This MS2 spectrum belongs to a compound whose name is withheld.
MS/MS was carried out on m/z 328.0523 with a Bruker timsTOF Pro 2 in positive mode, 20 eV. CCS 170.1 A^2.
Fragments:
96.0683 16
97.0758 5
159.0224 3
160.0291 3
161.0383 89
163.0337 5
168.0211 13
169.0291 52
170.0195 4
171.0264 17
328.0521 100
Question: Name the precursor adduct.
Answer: [M+H]+
Question: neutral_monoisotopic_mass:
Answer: 327.0444
Question: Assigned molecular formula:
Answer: C13H14ClN3O3S
Question: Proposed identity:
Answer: 6-chloro-4-[(3,5-dimethyl-1H-pyrazol-4-yl)sulfonyl]-3,4-dihydro-2H-1,4-benzoxazine
Question: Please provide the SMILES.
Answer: Cc1n[nH]c(C)c1S(=O)(=O)N1CCOc2ccc(Cl)cc21
